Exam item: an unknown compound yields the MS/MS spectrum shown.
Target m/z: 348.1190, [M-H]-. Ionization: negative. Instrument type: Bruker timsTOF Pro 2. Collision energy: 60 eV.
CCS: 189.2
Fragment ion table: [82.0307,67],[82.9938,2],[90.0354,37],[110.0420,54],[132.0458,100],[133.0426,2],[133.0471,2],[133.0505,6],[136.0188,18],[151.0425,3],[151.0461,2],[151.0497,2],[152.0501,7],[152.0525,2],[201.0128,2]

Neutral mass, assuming [M-H]-: 348.1190 + 1.0073 = 349.1263 Da.
73 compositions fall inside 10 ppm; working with C17H20FN3O2S (+0.7 ppm; RDBE 9).
Fragments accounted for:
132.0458 C8H6NO-, loss of C9H13FN2OS
110.0420 C6H5FN-, loss of C11H14N2O2S
90.0354 C6H4N-, loss of C11H15FN2O2S
With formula C17H20FN3O2S, the structure that explains the spectrum is CC(=O)Nc1ccc(F)c(C(=O)NC(C)c2csc(C(C)C)n2)c1.
